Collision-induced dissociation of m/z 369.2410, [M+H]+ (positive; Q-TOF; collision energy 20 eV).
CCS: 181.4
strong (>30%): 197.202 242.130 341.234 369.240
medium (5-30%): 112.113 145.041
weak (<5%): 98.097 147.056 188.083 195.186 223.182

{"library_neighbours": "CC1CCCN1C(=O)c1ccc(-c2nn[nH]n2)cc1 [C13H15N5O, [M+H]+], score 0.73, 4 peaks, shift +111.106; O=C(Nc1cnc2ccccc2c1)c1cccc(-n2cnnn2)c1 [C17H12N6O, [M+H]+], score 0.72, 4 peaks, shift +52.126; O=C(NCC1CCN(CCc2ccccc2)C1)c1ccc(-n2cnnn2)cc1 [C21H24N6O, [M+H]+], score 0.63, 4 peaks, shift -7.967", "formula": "C20H28N6O", "precursor_ion": "C20H29N6O+", "fragments": "223.182 C13H23N2O+; 197.202 C12H25N2+; 195.186 C12H23N2+; 112.113 C7H14N+; 98.097 C6H12N+", "rdbe": "10", "smiles": "O=C(c1ccccc1-n1cnnn1)N1CCCC(CN2CCCCCC2)C1"}
